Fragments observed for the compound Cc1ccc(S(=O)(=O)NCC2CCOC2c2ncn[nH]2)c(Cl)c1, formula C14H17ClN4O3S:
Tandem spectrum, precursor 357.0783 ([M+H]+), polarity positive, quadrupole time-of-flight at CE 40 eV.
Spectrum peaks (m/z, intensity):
82.0404:51 83.0493:78 95.0610:87 96.0198:48 110.0724:72 122.0721:999 124.0877:114 125.0164:304 134.0720:118 140.0827:176 141.0111:119 152.0828:379 153.0219:106 188.9781:437
CCS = 176.8
